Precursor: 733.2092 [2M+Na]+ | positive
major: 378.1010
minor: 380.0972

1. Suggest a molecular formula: C17H17N5O2S
2. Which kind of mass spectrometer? Bruker timsTOF Pro 2
3. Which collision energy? 60 eV
4. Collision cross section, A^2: 266.5
